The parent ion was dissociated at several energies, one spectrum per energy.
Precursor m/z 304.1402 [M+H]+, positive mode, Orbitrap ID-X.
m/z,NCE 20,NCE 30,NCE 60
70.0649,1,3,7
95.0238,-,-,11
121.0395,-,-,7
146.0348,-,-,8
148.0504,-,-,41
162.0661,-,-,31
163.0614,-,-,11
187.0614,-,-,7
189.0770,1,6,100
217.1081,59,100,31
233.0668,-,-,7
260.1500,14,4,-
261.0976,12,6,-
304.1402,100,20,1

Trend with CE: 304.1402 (C14H18N5O3+) dominant early, 189.0770 (C9H9N4O+) dominant late.
fragments: 261.0976 C12H13N4O3+; 260.1500 C13H18N5O+; 217.1081 C11H13N4O+; 189.0770 C9H9N4O+; 162.0661 C8H8N3O+; 148.0504 C7H6N3O+
formula: C14H17N5O3
name: pipemidic acid
smiles: CCn1cc(C(=O)O)c(=O)c2cnc(N3CCNCC3)nc21
